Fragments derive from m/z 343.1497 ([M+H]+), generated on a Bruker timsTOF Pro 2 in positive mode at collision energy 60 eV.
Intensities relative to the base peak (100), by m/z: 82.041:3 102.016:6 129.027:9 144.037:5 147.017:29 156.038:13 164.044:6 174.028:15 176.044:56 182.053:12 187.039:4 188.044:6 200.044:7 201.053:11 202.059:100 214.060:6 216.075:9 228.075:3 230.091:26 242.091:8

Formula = C14H17F3N6O
Smiles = COCc1n[nH]c(C2CCCCN2c2nccc(C(F)(F)F)n2)n1
Name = 2-{2-[3-(methoxymethyl)-1H-1,2,4-triazol-5-yl]piperidin-1-yl}-4-(trifluoromethyl)pyrimidine
